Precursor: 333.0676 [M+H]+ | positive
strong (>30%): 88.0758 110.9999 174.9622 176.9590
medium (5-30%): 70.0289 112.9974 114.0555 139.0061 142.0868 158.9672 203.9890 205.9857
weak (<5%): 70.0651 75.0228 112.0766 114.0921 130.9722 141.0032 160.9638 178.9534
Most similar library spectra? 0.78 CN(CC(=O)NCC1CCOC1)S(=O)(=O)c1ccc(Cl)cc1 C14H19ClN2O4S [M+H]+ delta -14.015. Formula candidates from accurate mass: C12H15ClFN4O2P (-0.6 ppm), C9H18FN2O6PS (-1.2 ppm), C13H17ClN2O4S (+1.7 ppm), C11H20Cl2FN2O2P (-6.1 ppm), C9H19Cl2N4O3P (+9.5 ppm); 102 CHNOPSFCl formulas within 10 ppm. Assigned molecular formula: C13H17ClN2O4S. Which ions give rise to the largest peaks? 174.9622 C6H4ClO2S+, 110.9999 C6H4Cl+, 88.0758 C4H10NO+. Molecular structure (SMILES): O=C(CCNS(=O)(=O)c1ccccc1Cl)N1CCOCC1. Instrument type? Bruker timsTOF Pro 2. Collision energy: 40 eV. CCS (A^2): 170.0.
